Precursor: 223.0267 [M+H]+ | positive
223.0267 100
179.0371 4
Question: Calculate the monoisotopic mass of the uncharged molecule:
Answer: 222.0196
Question: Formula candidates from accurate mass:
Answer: C9H7N2O3P (0.0 ppm), C10H7ClN2O2 (-0.8 ppm), C7H10O6S (-1.7 ppm), C5H4F2N4O4 (-2.9 ppm), C5H10ClF3N2S (-5.0 ppm); 10 CHNOPSFCl formulas within 5 ppm
Question: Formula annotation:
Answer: C10H7ClN2O2
Question: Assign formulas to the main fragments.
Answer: 179.0371 C9H8ClN2+
Question: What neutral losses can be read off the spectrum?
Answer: CO2 (carbon dioxide) to 179.0371
Question: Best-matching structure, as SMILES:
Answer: O=C(O)c1cncn1-c1ccccc1Cl
Question: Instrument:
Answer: Orbitrap ID-X
Question: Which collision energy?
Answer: NCE 20
